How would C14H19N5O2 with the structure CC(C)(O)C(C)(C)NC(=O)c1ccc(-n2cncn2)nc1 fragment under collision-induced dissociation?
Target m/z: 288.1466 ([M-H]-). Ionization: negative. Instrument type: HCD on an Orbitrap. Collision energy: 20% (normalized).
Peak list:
{68.0249, 16} C2H2N3-;{118.0407, 6};{145.0517, 4} C7H5N4-;{230.1041, 16} C11H12N5O-;{288.1458, 100} C14H18N5O2-
